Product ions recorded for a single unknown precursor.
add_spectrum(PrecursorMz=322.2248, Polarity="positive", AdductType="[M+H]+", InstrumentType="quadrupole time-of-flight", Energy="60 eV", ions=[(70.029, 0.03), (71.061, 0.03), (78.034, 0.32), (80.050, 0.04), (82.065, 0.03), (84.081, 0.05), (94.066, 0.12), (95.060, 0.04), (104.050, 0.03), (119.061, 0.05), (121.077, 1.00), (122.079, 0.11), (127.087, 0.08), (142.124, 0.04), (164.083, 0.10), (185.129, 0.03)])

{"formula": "C16H27N5O2", "groups": "tertiary amine; aniline nitrogen; urea; pyridine; morpholine", "smiles": "CC1CN(CCNC(=O)NCCNc2ccccn2)CC(C)O1"}
